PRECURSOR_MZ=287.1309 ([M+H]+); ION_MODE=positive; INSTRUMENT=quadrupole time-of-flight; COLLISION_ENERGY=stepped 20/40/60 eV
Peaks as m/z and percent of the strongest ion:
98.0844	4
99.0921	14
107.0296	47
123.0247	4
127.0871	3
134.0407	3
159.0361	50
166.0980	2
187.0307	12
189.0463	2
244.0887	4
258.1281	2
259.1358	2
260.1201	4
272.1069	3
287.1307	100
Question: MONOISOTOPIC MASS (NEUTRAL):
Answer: 286.1230
Question: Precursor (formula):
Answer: C15H16FN4O+
Question: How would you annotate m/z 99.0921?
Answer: C5H11N2+
Question: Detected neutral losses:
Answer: CHN (hydrogen cyanide) to 260.1201
Question: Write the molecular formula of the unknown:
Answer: C15H15FN4O
Question: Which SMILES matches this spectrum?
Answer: CN1CCN(c2oc(-c3ccc(F)cc3)nc2C#N)CC1
Question: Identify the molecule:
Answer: 2-(4-fluorophenyl)-5-(4-methylpiperazin-1-yl)-1,3-oxazole-4-carbonitrile
